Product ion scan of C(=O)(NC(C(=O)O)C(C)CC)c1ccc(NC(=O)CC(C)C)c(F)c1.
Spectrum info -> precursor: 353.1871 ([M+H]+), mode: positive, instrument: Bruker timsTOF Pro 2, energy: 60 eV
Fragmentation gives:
**≤ 5 %** 83.0295
**5–30 %** 90.0340 [C6H4N+]
**> 30 %** 110.0404 [C6H5FN+], 138.0355 [C7H5FNO+]
